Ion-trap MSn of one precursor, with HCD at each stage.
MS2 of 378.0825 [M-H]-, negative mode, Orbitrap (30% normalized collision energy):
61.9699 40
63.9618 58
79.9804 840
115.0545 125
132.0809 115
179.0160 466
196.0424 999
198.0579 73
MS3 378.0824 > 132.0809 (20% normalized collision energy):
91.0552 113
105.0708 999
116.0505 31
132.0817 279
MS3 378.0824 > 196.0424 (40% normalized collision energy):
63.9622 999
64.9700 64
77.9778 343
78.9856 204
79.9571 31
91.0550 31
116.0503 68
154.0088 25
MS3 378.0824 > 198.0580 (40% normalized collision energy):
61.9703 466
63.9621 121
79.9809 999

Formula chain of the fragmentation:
C18H20NO4S2- -(C9H10O4S2)-> C9H10N-
C18H20NO4S2- -(C9H10O2S)-> C9H10NO2S-
C18H20NO4S2- -(C9H8O2S)-> C9H12NO2S-
- Formula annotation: C18H21NO4S2
- SMILES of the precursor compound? Cc1ccc(CCS(=O)(=O)NC2CS(=O)(=O)Cc3ccccc32)cc1
